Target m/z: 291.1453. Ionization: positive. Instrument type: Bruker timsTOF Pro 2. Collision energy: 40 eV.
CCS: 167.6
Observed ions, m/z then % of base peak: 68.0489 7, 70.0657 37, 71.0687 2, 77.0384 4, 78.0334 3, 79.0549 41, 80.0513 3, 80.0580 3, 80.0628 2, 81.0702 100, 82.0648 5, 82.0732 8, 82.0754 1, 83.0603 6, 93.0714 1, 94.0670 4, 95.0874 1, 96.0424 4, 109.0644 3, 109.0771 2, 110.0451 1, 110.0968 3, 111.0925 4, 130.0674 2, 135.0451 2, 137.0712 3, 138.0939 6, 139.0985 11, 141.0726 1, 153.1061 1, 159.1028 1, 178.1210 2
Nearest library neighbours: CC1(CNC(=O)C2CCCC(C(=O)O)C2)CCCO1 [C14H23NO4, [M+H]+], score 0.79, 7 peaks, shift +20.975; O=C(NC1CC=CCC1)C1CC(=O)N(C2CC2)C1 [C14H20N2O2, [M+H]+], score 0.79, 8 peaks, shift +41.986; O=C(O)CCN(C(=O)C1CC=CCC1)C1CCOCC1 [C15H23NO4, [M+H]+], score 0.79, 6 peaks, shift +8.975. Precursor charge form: [M+H]+. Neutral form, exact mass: 290.1379. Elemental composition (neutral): C14H18N4O3. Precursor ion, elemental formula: C14H19N4O3+. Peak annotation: 81.0702 C6H9+, 79.0549 C6H7+, 70.0657 C4H8N+. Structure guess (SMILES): O=C(O)c1cn(C2CCN(C(=O)C3CC=CCC3)C2)nn1.
